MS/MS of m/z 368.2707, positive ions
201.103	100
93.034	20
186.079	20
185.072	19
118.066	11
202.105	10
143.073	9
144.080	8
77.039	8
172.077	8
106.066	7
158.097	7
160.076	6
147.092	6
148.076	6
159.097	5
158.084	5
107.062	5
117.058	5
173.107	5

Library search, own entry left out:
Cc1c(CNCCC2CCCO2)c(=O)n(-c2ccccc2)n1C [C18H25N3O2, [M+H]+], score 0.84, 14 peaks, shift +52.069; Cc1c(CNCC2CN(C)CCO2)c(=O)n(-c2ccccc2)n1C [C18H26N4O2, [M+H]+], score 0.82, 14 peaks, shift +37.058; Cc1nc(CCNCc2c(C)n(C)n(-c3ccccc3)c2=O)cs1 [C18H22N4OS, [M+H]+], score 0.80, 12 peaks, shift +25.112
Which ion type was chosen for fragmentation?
[M+H]+
Which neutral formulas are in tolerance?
C23H33N3O (+2.9 ppm), C13H31F2N9O (+4.0 ppm), C12H33N9O4 (-5.8 ppm), C18H33F4N3 (+6.4 ppm); 18 CHNOPSFCl formulas within 10 ppm
What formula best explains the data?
C23H33N3O
Functional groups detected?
secondary amine; benzene ring; pyrazole
Predicted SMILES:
Cc1c(CNC2CCC3(CCCCC3)CC2)c(=O)n(-c2ccccc2)n1C
Which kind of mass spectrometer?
Bruker timsTOF Pro 2
CE:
60 eV
Collision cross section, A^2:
200.0
